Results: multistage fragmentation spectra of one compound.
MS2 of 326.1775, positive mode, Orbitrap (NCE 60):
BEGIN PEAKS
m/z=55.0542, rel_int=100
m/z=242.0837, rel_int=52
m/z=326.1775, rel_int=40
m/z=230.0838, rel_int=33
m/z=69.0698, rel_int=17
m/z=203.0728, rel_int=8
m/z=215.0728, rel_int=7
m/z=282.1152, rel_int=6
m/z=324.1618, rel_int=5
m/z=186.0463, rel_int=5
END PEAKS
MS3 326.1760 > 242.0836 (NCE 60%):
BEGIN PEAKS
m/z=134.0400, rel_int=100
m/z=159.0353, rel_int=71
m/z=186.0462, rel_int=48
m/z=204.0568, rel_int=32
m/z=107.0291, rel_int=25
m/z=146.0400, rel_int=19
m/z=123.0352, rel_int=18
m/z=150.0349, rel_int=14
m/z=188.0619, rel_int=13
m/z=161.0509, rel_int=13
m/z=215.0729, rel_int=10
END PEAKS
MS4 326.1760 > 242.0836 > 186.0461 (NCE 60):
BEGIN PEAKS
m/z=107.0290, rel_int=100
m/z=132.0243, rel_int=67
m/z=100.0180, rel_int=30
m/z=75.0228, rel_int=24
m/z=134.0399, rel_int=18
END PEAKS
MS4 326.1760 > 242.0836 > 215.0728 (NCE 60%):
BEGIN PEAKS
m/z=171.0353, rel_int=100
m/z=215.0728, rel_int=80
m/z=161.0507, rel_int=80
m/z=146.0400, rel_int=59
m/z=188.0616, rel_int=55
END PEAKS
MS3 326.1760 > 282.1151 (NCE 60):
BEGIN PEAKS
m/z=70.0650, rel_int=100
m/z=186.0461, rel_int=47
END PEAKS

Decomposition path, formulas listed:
C18H21FN5+ -(C6H12)-> C12H9FN5+ -(C2H4N2)-> C10H5FN3+
C18H21FN5+ -(C6H12)-> C12H9FN5+ -(CHN)-> C11H8FN4+
C18H21FN5+ -(C3H8)-> C15H13FN5+
1. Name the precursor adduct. [M+H]+
2. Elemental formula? C18H20FN5
3. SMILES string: CC1CC(C)CN(c2ncnc3c2cnn3-c2ccc(F)cc2)C1
